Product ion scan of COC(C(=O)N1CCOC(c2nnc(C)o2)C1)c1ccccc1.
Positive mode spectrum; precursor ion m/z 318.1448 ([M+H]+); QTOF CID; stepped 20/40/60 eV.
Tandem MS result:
77.038: 24 [C6H5+]; 91.055: 22 [C7H7+]; 104.050: 9 [C7H6N+]; 105.034: 21 [C7H5O+]; 117.054: 3; 121.066: 5 [C8H9O+]; 131.049: 6 [C9H7O+]; 132.045: 65 [C8H6NO+]; 146.059: 3 [C9H8NO+]; 160.077: 4 [C10H10NO+]; 174.093: 42 [C11H12NO+]; 202.087: 9 [C12H12NO2+]; 258.124: 100 [C14H16N3O2+]; 260.125: 2; 286.118: 88 [C15H16N3O3+]
Collision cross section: 169.5
